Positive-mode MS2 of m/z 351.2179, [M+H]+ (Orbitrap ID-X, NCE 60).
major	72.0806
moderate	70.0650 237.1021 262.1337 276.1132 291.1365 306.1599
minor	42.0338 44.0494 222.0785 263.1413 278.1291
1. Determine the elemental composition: C21H26N4O
2. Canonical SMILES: CCN(CCN(C)C)c1nc(-c2ccc(OC)cc2)nc2ccccc12
3. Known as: N-[2-(DIMETHYLAMINO)ETHYL]-N-ETHYL-2-(4-METHOXYPHENYL)QUINAZOLIN-4-AMINE
